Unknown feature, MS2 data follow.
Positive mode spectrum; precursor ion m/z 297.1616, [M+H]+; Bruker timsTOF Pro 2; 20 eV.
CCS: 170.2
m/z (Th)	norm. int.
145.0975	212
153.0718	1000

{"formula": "C15H21FN2O3", "name": "2-{[1-(2-fluoro-6-methoxyphenyl)ethyl]amino}-1-(morpholin-4-yl)ethan-1-one", "smiles": "CC(NCC(=O)N1CCOCC1)c1c(F)cccc1OC"}
